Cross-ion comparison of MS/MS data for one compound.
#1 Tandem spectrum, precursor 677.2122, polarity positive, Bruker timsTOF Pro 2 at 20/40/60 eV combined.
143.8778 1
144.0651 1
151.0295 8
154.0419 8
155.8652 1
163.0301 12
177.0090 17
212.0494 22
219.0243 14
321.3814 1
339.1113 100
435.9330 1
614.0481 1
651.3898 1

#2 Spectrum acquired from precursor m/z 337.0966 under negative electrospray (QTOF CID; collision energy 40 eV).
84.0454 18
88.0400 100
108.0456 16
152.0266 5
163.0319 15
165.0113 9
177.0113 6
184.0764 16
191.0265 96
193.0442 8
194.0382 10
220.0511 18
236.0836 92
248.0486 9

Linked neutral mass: 338.1025 from 677.2122 as [2M+H]+; 338.1039 from 337.0966 as [M-H]-
- Identify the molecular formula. C16H19ClN2O4
- Annotate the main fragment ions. from the [2M+H]+ precursor, 339.1113 C16H20ClN2O4+; 177.0090 C10H6ClO+; 163.0301 C10H8Cl+; 154.0419 C8H9ClN+
- SMILES: Clc1cccc(C2C(C(=O)N(C)CC(=O)O)CCC(=O)N2C)c1
